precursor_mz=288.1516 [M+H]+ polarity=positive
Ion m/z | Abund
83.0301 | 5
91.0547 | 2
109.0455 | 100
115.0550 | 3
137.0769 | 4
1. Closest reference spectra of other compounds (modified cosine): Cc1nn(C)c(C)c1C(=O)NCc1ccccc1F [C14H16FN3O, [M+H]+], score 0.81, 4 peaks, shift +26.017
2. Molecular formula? C16H18FN3O
3. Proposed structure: CC(C)(C(=O)N1CC(n2ccnc2)C1)c1ccccc1F
4. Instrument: Bruker timsTOF Pro 2
5. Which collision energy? 60 eV
6. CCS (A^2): 167.1
